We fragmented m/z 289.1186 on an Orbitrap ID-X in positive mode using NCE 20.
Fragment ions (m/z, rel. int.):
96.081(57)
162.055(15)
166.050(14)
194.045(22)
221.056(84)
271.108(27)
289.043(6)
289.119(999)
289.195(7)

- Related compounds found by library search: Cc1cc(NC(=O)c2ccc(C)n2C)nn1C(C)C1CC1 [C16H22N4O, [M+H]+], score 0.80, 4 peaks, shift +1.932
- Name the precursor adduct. [M+H]+
- Molecule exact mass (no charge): 288.1110
- Composition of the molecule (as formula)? C15H16N2O4
- In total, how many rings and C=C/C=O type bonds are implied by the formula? 9
- What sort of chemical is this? Organoheterocyclic compounds > Benzodiazepines > 1,4-benzodiazepines
- Structural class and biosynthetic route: Alkaloids / Anthranilic acid alkaloids / Benzodiazepine alkaloids
- What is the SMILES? CC=C1CC2C(=O)Nc3cc(O)c(OC)cc3C(=O)N2C1
- Identified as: Oxotomaymycin
